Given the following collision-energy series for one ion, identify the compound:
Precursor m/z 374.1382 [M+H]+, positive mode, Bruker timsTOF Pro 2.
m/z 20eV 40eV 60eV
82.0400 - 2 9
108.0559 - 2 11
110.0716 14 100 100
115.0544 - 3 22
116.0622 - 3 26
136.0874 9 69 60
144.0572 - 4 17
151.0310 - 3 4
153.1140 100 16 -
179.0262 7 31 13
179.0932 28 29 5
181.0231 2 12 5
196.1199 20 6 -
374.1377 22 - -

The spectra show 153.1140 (C7H13N4+) as the strongest signal at low energy, with 110.0716 (C5H8N3+) taking its place at high energy.
- Which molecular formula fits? C18H20ClN5O2
- Title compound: 1-[1-(5-chloro-1-benzofuran-2-yl)ethyl]-3-(1-{5H,6H,7H-pyrrolo[2,1-c][1,2,4]triazol-3-yl}ethyl)urea
- Enter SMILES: CC(NC(=O)NC(C)c1nnc2n1CCC2)c1cc2cc(Cl)ccc2o1
